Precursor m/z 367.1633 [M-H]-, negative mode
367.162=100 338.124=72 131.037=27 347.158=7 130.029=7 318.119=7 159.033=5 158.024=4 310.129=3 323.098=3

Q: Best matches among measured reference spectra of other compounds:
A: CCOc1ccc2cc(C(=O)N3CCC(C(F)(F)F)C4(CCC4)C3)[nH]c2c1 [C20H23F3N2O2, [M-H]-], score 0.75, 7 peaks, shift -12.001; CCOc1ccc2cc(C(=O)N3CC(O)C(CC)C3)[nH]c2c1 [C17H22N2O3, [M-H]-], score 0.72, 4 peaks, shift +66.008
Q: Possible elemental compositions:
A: C19H23F3N2O2 (-1.6 ppm), C12H20F4N8O (+2.6 ppm), C9H24F4N8OS (-6.6 ppm); 67 CHNOPSFCl formulas within 10 ppm
Q: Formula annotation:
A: C19H23F3N2O2
Q: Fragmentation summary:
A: 347.158 C19H21F2N2O2-, 338.124 C17H17F3N2O2-, 131.037 C8H5NO-
Q: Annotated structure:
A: CCOc1ccc2cc(C(=O)N3CCC(C(F)(F)F)C(C)(C)C3)[nH]c2c1
Q: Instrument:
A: Bruker timsTOF Pro 2
Q: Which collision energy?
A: stepped 20/40/60 eV
Q: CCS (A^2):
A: 197.8
